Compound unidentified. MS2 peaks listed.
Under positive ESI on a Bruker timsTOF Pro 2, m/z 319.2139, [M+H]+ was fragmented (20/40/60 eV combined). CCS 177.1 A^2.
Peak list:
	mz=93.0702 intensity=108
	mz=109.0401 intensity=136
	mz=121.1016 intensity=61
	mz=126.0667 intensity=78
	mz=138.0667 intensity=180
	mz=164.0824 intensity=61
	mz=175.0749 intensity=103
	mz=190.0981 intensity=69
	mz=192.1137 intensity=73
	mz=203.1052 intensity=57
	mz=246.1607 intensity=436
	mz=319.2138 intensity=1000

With [M+H]+ as the ion type, we get M = 319.2139 - 1.0073 = 318.2066.
Only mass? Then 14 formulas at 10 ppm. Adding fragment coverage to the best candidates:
C17H26N4O2 +3.3 ppm, 100%
C12H27ClN8 +6.0 ppm, 58%
C10H23FN10O +8.1 ppm, 81%
Most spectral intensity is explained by C17H26N4O2; it sits at +3.3 ppm with RDBE 7.
Product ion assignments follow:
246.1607 C14H20N3O+, loss of C3H7NO
138.0667 C6H8N3O+, loss of C11H19NO
126.0667 C5H8N3O+, loss of C12H19NO
109.0401 C5H5N2O+, loss of C12H22N2O
93.0702 C7H9+, loss of C10H18N4O2
Proposed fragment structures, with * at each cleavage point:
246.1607 *C1C2CCCN(c3nccc(OC)n3)C2C1(C)C
138.0667 *CN(*)c1nccc(OC)n1
126.0667 *N(*)c1nccc(OC)n1
109.0401 *c1nccc(OC)n1
Note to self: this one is CCC(=O)NC1C2CCCN(c3nccc(OC)n3)C2C1(C)C, C17H26N4O2.
